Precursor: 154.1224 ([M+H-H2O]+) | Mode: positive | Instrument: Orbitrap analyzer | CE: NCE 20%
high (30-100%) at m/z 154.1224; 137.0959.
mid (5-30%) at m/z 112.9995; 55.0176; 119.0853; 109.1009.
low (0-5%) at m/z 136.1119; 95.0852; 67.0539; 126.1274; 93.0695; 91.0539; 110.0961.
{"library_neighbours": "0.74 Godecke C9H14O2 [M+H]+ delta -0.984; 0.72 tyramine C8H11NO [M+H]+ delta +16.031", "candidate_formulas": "C9H17NO2 (-1.4 ppm)", "formula": "C9H17NO2", "name": "gabapentin", "smiles": "NCC1(CC(=O)O)CCCCC1"}
